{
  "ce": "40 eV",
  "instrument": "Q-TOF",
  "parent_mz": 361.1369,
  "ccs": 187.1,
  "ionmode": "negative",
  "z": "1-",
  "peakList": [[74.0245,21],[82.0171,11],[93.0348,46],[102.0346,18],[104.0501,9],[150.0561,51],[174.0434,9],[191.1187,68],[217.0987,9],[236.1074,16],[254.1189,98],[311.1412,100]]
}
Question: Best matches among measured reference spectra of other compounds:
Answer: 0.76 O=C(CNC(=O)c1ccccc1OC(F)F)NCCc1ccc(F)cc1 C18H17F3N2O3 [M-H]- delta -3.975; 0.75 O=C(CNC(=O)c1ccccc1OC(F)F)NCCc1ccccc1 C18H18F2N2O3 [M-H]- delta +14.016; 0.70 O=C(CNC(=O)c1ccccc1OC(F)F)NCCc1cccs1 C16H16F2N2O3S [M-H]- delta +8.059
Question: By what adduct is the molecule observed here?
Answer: [M-H]-
Question: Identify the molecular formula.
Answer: C19H20F2N2O3
Question: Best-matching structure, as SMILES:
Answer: CCc1ccc(CNC(=O)CNC(=O)c2ccccc2OC(F)F)cc1
Question: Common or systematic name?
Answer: 2-{[2-(difluoromethoxy)phenyl]formamido}-N-[(4-ethylphenyl)methyl]acetamide
